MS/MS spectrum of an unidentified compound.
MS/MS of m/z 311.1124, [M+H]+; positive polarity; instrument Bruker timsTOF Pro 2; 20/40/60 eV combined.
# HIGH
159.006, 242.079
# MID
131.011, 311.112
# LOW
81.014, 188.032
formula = C14H13F3N4O
groups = amide, benzene ring, piperidine, aryl fluoride
smiles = O=C(c1ccc(F)c(F)c1F)N1CCC(n2ccnn2)CC1
name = 4-(1H-1,2,3-triazol-1-yl)-1-(2,3,4-trifluorobenzoyl)piperidine
